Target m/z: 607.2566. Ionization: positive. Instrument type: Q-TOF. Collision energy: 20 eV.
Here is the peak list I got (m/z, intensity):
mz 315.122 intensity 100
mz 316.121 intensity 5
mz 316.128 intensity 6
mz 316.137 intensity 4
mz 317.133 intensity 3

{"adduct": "[2M+Na]+", "formula": "C17H16N4O", "fragments": "315.122 C17H16N4NaO+"}
